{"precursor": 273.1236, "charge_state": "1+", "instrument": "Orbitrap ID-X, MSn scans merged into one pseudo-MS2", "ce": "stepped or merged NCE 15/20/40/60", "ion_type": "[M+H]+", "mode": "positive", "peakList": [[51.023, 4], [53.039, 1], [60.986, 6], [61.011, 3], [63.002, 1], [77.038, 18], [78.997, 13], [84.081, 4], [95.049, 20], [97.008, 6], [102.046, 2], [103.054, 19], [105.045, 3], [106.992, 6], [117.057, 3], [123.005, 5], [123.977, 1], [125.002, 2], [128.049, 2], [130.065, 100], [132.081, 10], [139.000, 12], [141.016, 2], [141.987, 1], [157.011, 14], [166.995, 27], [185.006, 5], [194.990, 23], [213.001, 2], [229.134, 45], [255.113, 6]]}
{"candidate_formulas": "C15H16N2O3 (+0.8 ppm), C13H18F2N2S (+1.6 ppm), C8H16N8OS (-1.7 ppm), C8H22ClN4O2P (-2.1 ppm), C10H19F3N2OS (-2.6 ppm); 13 CHNOPSFCl formulas within 5 ppm", "formula": "C15H16N2O3", "fragments": "229.134 C14H17N2O+, 132.081 C9H10N+, 130.065 C9H8N+, 95.049 C6H7O+, 77.038 C6H5+", "diagnostic_ions": "130.065 = indolylmethyl (quinolinium), 77.038 = phenyl", "smiles": "O=C(O)c1cn(CC(=O)N2CCCC2)c2ccccc12"}
